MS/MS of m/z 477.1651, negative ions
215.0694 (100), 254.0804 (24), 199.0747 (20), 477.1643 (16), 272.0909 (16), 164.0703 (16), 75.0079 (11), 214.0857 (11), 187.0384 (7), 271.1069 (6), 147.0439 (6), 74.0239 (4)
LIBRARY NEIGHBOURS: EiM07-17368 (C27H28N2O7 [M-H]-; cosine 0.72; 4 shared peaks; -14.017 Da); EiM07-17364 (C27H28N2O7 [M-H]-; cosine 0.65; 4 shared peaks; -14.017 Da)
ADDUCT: [M-H]-
NEUTRAL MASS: 478.1740
FORMULA: C26H26N2O7
FRAGMENTS: 272.0909 C15H14NO4-, 254.0804 C15H12NO3-, 215.0694 C13H11O3-, 199.0747 C13H11O2-, 164.0703 C9H10NO2-
GROUPS: carboxylic acid; amide; benzene ring
NAME: EiM07-17378
SMILES: O=C(COc1ccc2c3c(c(=O)oc2c1)CCCC3)NCC(=O)NC(Cc1ccccc1)C(=O)O
INSTRUMENT: Orbitrap ID-X
COLLISION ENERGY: NCE 20/30/60 merged
